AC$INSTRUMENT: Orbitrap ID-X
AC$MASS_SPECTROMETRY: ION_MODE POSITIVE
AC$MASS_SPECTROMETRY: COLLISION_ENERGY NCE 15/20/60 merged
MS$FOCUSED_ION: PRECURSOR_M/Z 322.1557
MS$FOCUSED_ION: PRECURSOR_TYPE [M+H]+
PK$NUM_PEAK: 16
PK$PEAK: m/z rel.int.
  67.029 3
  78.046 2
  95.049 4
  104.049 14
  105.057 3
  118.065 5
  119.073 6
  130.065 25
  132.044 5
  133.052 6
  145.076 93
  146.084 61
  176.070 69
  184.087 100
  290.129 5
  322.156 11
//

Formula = C19H19N3O2
Fragments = 184.087 C11H10N3+; 176.070 C10H10NO2+; 146.084 C9H10N2+; 145.076 C9H9N2+; 130.065 C9H8N+
Groups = methoxy, nitrile, benzene ring
Smiles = COc1cc(C(C#N)N2CCC(c3ccccc3)=N2)ccc1OC
